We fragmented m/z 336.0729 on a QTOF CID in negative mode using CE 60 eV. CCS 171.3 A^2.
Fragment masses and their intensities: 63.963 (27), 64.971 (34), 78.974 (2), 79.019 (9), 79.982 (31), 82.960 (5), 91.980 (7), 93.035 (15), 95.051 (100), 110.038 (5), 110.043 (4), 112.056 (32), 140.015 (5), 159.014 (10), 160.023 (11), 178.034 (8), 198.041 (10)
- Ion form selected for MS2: [M-H]-
- Proposed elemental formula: C13H17F2NO5S
- What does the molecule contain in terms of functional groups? carboxylic acid; sulfonamide; furan
- What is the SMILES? Cc1oc(C)c(S(=O)(=O)NCC2CCCC2(F)F)c1C(=O)O
